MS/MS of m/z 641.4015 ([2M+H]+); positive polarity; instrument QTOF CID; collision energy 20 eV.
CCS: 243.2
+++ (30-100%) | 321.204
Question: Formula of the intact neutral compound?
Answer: C15H24N6O2
Question: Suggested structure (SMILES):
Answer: C(=O)(Cn1cnnn1)N1CCN(C(=O)CC2CCCCC2)CC1
